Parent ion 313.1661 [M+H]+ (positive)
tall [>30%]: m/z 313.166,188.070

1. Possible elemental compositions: C17H20N4O2 (+0.6 ppm), C13H25FO7 (+1.3 ppm), C16H24O6 (+4.9 ppm); 16 CHNOPSFCl formulas within 5 ppm
2. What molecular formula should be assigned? C17H20N4O2
3. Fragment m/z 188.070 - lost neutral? C6H11N3
4. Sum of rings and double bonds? 10
5. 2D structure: CC(=O)N1CCc2cc(C(=O)Nc3c(C)c(C)nn3C)ccc21
6. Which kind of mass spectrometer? Orbitrap ID-X
7. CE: NCE 20%
